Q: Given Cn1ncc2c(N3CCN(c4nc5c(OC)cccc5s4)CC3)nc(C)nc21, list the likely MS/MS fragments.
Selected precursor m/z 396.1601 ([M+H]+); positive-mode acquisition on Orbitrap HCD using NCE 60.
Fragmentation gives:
  147.0662, int 20
  163.0975, int 5
  190.1085, int 100
  191.0272, int 6
  192.0350, int 7
  207.0587, int 10
  216.1244, int 45
  233.0744, int 8
